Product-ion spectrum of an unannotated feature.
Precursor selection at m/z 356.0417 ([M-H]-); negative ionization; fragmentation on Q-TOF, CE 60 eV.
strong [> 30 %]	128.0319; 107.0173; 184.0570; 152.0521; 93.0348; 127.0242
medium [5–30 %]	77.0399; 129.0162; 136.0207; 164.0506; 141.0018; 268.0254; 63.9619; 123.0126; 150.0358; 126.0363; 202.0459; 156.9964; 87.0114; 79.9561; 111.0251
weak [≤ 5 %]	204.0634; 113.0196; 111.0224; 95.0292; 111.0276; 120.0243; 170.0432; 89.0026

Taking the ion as [M-H]-, the neutral mass is 356.0417 + 1.0073 = 357.0490 Da.
Of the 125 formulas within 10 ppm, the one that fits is C15H13F2NO5S (+2.0 ppm, RDBE 9).
Which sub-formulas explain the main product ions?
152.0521 C8H7FNO-, loss of C7H5FO4S
150.0358 C8H5FNO-, loss of C7H7FO4S
141.0018 C6H5O2S-, loss of C9H7F2NO3
128.0319 C6H4F2N-, loss of C9H8O5S
93.0348 C6H5O-, loss of C9H7F2NO4S
77.0399 C6H5-, loss of C9H7F2NO5S
63.9619 O2S-, loss of C15H12F2NO3
Which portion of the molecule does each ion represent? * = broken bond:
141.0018 *c1cccc(S(*)(=O)=O)c1
128.0319 *N(*)c1ccc(F)cc1F
77.0399 *c1cccc(*)c1
Solution: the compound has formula C15H13F2NO5S and SMILES c1ccc(C(=O)O)cc1S(=O)(=O)N(CCO)c1ccc(F)cc1F.
